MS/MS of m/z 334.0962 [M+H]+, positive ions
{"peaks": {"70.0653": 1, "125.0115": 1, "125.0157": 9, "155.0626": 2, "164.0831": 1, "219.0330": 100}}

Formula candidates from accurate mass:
C11H19ClF3N3OS (-0.1 ppm), C10H20FNO8S (-1.3 ppm), C16H16ClN3O3 (+2.7 ppm), C9H10F3N9O2 (-6.1 ppm), C8H21FN5O2PS2 (+9.3 ppm); 75 CHNOPSFCl formulas within 10 ppm
Composition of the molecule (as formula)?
C16H16ClN3O3
Formula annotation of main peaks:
219.0330 C11H8ClN2O+, 125.0157 C7H6Cl+
Resolved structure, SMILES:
O=C(NC1(C(=O)O)CCC1)c1cnn(Cc2ccccc2Cl)c1
Instrument:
Bruker timsTOF Pro 2
CE:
20 eV
CCS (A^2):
180.9
